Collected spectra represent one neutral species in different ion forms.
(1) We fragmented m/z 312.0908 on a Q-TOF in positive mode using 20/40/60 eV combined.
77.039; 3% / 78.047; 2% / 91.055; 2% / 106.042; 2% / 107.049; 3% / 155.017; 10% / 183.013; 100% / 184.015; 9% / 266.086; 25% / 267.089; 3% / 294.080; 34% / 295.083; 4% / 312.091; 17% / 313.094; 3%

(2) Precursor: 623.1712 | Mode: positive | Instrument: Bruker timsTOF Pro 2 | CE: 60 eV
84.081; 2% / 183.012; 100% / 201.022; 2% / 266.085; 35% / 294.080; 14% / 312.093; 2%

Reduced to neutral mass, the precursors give 311.0835 from 312.0908 as [M+H]+, 311.0820 from 623.1712 as [2M+H]+.
Which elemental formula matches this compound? C14H17NO5S. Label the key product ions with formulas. from the [M+H]+ precursor, 294.080 C14H16NO4S+, 266.086 C13H16NO3S+, 183.013 C8H7O3S+, 155.017 C7H7O2S+, 77.039 C6H5+. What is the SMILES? C(=O)(c1cccc(S(C)(=O)=O)c1)N1CCCC(C(=O)O)C1.
